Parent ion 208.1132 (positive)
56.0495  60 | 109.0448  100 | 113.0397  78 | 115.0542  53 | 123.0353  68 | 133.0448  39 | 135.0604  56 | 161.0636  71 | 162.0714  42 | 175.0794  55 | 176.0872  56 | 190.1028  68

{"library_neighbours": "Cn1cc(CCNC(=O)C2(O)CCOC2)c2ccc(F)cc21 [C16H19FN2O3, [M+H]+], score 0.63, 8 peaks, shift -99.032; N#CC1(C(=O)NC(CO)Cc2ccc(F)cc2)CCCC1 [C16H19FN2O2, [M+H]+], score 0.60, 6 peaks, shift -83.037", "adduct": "[M+H]+", "formula": "C12H14FNO", "fragments": "190.1028 C12H13FN+; 161.0636 C10H8FN+; 109.0448 C7H6F+", "smiles": "ON=C(CC)C(C)=Cc1ccc(F)cc1", "instrument": "Orbitrap ID-X", "collision_energy": "60% (normalized)"}
